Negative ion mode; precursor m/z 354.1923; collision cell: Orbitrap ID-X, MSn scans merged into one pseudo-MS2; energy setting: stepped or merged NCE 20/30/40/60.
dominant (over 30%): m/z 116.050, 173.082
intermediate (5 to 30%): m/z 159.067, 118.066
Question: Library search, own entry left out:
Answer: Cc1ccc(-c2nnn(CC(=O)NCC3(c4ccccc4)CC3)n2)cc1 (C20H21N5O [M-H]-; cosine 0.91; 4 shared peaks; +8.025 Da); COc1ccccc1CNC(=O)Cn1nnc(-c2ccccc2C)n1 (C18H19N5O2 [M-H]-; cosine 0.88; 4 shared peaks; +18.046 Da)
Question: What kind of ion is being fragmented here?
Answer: [M-H]-
Question: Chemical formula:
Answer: C19H25N5O2
Question: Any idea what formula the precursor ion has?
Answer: C19H24N5O2-
Question: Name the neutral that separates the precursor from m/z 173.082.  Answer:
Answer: C10H15NO2
Question: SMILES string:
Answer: Cc1ccc(-c2nnn(CC(=O)NC3CCCC34CCOCC4)n2)cc1
